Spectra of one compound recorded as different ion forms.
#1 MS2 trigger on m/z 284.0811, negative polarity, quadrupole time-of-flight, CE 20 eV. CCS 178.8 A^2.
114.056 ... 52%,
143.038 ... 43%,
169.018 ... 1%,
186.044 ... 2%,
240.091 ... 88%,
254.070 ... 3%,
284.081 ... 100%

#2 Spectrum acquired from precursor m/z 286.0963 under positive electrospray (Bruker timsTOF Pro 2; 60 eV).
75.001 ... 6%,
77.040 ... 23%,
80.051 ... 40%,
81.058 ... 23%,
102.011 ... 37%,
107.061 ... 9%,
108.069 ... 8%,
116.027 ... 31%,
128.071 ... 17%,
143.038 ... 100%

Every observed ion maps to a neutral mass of 285.0884 from 284.0811 as [M-H]-; 285.0890 from 286.0963 as [M+H]+.
Question: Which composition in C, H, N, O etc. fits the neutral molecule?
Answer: C12H16ClN3O3
Question: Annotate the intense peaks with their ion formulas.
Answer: from the [M-H]- precursor, 254.070 C11H13ClN3O2-; 240.091 C11H15ClN3O-; 143.038 C6H8ClN2-; 114.056 C5H8NO2-
Question: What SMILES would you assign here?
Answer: Clc1c(C)nn(CC(=O)N2CCC(C(=O)O)C2)c1C
Question: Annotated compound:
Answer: 1-[2-(4-chloro-3,5-dimethyl-1H-pyrazol-1-yl)acetyl]pyrrolidine-3-carboxylic acid
